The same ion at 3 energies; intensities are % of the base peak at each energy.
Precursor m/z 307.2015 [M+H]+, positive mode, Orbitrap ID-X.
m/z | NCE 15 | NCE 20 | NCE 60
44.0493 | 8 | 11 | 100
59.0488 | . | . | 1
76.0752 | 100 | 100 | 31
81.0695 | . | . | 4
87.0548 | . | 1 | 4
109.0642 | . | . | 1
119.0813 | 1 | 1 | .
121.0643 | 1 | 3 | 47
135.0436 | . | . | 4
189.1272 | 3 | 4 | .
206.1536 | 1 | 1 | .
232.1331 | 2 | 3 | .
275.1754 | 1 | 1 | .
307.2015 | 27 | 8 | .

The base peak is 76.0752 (C3H10NO+) when the collision energy is low and 44.0493 (C2H6N+) when it is high.
Fragmentation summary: 121.0643 C8H9O+; 76.0752 C3H10NO+; 44.0493 C2H6N+
What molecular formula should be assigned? C17H26N2O3
Structure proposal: COCCNC(=O)NCC1(c2ccc(OC)cc2)CCCC1
